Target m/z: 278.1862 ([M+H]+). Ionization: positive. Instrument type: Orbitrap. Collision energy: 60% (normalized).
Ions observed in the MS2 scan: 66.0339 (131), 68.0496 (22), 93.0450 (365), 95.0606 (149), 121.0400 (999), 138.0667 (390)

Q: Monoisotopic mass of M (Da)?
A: 277.1790
Q: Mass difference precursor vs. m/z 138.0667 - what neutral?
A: C9H16O
Q: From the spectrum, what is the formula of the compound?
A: C15H23N3O2
Q: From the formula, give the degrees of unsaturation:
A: 6
Q: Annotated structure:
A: Cc1nnccc1C(=O)NC1(CO)CCCCCCC1
